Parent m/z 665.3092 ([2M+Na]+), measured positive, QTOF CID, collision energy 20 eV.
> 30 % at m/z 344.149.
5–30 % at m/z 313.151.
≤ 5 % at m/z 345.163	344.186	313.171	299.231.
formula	C18H19N5O
